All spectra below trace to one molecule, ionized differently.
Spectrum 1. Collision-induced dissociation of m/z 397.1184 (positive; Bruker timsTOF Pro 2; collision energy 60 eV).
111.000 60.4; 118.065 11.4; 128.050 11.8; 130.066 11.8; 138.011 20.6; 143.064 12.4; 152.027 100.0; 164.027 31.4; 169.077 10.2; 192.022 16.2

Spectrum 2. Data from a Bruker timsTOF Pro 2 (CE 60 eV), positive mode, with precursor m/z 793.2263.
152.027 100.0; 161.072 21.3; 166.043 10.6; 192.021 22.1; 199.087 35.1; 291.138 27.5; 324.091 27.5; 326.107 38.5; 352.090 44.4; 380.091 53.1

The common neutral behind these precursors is 396.1111 from 397.1184 as [M+H]+; 396.1095 from 793.2263 as [2M+H]+.
1. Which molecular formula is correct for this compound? C19H17ClN6O2
2. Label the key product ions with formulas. from the [2M+H]+ precursor, 380.091 C19H15ClN5O2+; 161.072 C9H9N2O+
3. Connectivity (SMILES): Cc1c(C(=O)Nc2ccc3c(c2)N(C(N)=O)CC3)nnn1-c1ccccc1Cl
